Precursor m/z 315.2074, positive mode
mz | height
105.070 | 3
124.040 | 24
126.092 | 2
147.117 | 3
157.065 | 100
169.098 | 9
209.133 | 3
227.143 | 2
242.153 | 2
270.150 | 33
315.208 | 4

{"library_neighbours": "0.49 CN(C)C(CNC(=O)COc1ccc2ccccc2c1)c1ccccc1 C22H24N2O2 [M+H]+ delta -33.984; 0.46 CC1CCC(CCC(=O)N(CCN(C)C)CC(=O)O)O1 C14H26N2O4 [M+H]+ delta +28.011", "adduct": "[M+H]+", "formula": "C19H26N2O2", "fragments": "270.150 C17H20NO2+, 169.098 C8H13N2O2+, 157.065 C11H9O+, 124.040 C6H6NO2+, 105.070 C8H9+", "smiles": "CCCC(C)(NC(=O)c1ccc(CN(C)C)o1)c1ccccc1", "name": "5-[(dimethylamino)methyl]-N-(2-phenylpentan-2-yl)furan-2-carboxamide", "instrument": "Bruker timsTOF Pro 2", "collision_energy": "20 eV", "ccs": "184.1"}
